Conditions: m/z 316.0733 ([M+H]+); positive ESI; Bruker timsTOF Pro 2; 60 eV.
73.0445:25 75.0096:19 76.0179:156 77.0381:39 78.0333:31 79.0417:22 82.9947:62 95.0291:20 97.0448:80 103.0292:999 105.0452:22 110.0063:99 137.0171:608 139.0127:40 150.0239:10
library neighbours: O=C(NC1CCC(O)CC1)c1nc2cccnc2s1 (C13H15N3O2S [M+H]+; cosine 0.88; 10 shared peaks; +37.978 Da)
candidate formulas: C9H15ClF5NO3 (-0.1 ppm), C13H12F3N3OS (+2.2 ppm), C9H11FN7O3P (+4.8 ppm), C7H15ClFN7O2S (-6.4 ppm); 64 CHNOPSFCl formulas within 10 ppm
formula: C13H12F3N3OS
smiles: CC(NC(=O)c1nc2cccnc2s1)(C1CC1)C(F)(F)F
name: N-(2-cyclopropyl-1,1,1-trifluoropropan-2-yl)-[1,3]thiazolo[5,4-b]pyridine-2-carboxamide
